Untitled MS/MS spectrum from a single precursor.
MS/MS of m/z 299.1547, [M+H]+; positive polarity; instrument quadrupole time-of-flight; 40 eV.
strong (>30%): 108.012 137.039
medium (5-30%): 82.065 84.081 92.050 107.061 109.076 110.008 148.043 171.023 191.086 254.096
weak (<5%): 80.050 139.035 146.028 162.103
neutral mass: 298.1463
precursor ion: C13H23N4O2S+
fragments: 109.076 C6H9N2+; 108.012 C2H6NO2S+; 84.081 C5H10N+
diagnostic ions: 84.081 = tetrahydropyridinium (piperidine type)
formula: C13H22N4O2S
rdbe: 5
groups: aniline nitrogen; sulfonamide; pyridine; piperidine
smiles: Cc1cccc(NC2CCN(S(=O)(=O)N(C)C)CC2)n1
